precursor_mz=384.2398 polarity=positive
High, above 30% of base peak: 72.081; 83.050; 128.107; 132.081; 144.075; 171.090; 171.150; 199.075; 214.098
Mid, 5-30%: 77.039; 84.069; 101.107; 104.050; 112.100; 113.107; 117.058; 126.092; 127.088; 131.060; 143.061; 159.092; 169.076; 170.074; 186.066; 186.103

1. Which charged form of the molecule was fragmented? [M+H]+
2. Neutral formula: C21H29N5O2
3. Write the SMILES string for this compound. CCc1c(NC(=O)N2CCN(CC)C3(CCOC3)C2)cnn1-c1ccccc1
4. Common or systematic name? 6-ethyl-N-(5-ethyl-1-phenyl-1H-pyrazol-4-yl)-2-oxa-6,9-diazaspiro[4.5]decane-9-carboxamide
5. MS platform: Bruker timsTOF Pro 2
6. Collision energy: 60 eV
7. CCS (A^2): 196.9
